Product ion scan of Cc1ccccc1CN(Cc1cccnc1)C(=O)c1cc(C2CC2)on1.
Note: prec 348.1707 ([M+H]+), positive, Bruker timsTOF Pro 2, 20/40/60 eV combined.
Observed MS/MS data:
#1 (77.0401, 0.06) C6H5+
#2 (79.0556, 0.06) C6H7+
#3 (93.0583, 0.05) C6H7N+
#4 (94.0663, 0.05) C6H8N+
#5 (103.0556, 0.07) C8H7+
#6 (105.0710, 0.91) C8H9+
#7 (135.0563, 0.04) C7H7N2O+
#8 (348.1726, 1.00) C21H22N3O2+
CCS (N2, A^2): 187.0
